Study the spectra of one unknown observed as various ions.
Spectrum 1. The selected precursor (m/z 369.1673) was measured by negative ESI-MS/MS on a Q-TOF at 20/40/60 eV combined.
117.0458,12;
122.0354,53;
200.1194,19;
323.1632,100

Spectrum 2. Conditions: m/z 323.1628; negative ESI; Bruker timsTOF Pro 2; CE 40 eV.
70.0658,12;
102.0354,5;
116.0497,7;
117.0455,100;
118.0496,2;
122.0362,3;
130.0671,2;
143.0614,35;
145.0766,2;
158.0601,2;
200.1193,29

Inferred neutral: 324.1691 from 369.1673 as [M+HCOO]-; 324.1701 from 323.1628 as [M-H]-
What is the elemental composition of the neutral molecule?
C17H20N6O
Determine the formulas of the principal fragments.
from the [M+HCOO]- precursor, 323.1632 C17H19N6O-, 200.1194 C12H14N3-, 122.0354 C5H4N3O-, 117.0458 C7H5N2-
Resolved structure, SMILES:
N#Cc1ccccc1N1CCCN(C(=O)NCc2cc[nH]n2)CC1
